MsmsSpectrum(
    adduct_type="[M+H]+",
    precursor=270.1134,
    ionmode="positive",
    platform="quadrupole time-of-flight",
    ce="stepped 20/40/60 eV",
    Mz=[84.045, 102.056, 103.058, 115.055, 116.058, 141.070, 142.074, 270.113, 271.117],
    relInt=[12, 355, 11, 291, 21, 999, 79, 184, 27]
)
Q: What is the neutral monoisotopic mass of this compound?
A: 269.1052
Q: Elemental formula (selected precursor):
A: C16H16NO3+
Q: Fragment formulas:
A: 141.070 C11H9+, 102.056 C4H8NO2+
Q: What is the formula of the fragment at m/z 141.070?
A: C11H9+
Q: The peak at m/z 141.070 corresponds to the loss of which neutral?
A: C5H7NO3
Q: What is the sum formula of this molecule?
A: C16H15NO3
Q: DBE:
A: 10
Q: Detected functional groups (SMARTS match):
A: carboxylic acid; amide; benzene ring
Q: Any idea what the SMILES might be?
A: c1ccc(CC(=O)N2CC(C(=O)O)C2)c2ccccc12
Q: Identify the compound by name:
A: 1-[2-(naphthalen-1-yl)acetyl]azetidine-3-carboxylic acid
